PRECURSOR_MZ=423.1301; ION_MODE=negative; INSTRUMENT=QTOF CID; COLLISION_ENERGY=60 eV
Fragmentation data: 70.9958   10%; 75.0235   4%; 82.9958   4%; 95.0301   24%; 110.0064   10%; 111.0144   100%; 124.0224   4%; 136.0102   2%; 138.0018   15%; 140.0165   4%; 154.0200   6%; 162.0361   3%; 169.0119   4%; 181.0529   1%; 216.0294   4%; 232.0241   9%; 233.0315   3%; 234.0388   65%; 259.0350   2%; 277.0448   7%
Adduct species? [M-H]-
What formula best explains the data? C22H21FN4O2S
Which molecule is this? N-[2-(2-cyclopropylpyrimidin-5-yl)ethyl]-5-(3-fluorobenzamido)-3-methylthiophene-2-carboxamide
Output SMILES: C(=O)(Nc1cc(C)c(C(=O)NCCc2cnc(C3CC3)nc2)s1)c1cccc(F)c1
